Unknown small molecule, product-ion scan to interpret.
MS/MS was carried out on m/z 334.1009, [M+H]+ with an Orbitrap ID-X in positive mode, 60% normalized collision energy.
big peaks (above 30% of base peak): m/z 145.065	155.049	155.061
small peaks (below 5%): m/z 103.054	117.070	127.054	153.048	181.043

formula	C19H15N3OS
smiles	Cc1cc(C)c2sc(NC(=O)c3ccc4ccccc4c3)nc2n1
